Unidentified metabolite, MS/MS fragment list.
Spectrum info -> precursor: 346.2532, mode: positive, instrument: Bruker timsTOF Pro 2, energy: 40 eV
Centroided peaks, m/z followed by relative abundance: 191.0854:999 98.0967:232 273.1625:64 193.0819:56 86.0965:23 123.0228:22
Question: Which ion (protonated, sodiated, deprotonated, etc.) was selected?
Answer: [M+H]+
Question: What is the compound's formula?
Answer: C17H35N3O2S
Question: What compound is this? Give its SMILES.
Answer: CCN(CC)CC1CCN(S(=O)(=O)N(C)C2CCCCC2)CC1
Question: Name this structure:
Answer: N-cyclohexyl-4-[(diethylamino)methyl]-N-methylpiperidine-1-sulfonamide
